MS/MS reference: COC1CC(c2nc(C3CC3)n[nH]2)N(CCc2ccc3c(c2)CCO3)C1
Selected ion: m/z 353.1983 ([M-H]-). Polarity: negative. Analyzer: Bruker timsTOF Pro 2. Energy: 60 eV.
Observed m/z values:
134.0720 1000 (C7H8N3-); 133.0511 494 (C6H5N4-); 173.0826 464 (C9H9N4-); 148.0881 229 (C8H10N3-)
175.0994 210 (C9H11N4-); 160.0882 132 (C9H10N3-); 158.0734 122 (C9H8N3-); 122.0718 90 (C6H8N3-)
Ion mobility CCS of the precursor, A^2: 191.8
